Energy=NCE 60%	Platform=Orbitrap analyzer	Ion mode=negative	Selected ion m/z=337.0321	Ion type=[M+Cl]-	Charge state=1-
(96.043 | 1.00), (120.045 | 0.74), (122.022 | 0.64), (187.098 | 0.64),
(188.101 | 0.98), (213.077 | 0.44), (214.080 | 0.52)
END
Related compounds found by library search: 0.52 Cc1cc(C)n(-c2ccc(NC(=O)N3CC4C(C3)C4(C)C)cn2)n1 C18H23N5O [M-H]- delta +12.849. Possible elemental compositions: C9H20ClN2O3PS (+2.1 ppm), C14H11FN4OS (-3.5 ppm), C10H13F3O7 (+4.5 ppm); 29 CHNOPSFCl formulas within 5 ppm. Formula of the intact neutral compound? C14H11FN4OS. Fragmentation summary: 122.022 C4H2N4O-, 96.043 C3H4N4-. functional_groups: amide, benzene ring, thiophene, aryl fluoride. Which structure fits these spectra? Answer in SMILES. O=C(NCc1cn(-c2ccc(F)cc2)nn1)c1cccs1.
